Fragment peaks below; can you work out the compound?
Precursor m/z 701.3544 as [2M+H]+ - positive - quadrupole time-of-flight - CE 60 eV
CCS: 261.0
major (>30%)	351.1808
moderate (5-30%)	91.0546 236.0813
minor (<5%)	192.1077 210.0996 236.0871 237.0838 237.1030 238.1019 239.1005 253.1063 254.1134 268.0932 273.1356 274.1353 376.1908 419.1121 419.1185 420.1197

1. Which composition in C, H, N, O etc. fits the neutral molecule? C20H22N4O2
2. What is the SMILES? c1ccccc1Cn1ncc2cc(C(=O)NC3CCC(O)CC3)cnc21
